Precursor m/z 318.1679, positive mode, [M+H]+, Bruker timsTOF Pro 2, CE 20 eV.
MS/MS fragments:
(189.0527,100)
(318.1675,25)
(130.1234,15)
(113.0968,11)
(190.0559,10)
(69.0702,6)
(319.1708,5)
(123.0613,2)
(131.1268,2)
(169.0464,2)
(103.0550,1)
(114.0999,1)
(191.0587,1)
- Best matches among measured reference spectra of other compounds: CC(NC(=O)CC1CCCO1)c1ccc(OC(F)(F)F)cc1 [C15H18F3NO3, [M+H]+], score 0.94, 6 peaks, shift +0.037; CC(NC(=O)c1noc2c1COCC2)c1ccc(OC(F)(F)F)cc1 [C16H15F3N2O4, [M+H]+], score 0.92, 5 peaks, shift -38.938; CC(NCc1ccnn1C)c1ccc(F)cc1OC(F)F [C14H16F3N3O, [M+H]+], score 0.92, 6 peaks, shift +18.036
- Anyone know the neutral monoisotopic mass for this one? 317.1603
- What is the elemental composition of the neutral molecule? C16H22F3NO2
- Can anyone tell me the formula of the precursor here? C16H23F3NO2+
- Which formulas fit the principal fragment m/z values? 189.0527 C9H8F3O+, 130.1234 C7H16NO+, 113.0968 C7H13O+, 69.0702 C5H9+
- Structure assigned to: 2,6-dimethyl-N-{1-[2-(trifluoromethoxy)phenyl]ethyl}oxan-4-amine
- Structure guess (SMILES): CC1CC(NC(C)c2ccccc2OC(F)(F)F)CC(C)O1
